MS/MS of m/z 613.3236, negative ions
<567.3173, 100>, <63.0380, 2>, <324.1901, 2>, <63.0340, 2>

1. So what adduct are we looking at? [M+HCOO]-
2. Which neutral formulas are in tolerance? C31H44N4O6 (-1.2 ppm), C22H49ClF3N6O3P (+1.7 ppm), C26H45ClF4N6O (-4.5 ppm); 120 CHNOPSFCl formulas within 5 ppm
3. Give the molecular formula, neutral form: C31H44N4O6
4. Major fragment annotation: 567.3173 C31H43N4O6-
5. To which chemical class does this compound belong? Organic acids and derivatives > Carboxylic acids and derivatives > Amino acids, peptides, and analogues
6. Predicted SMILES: CC(C)CC1NC(=O)C(Cc2ccccc2)NC(=O)C(CCCCCC(=O)C2CO2)NC(=O)C2CCCCN2C1=O
7. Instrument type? Orbitrap ID-X
8. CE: NCE 20
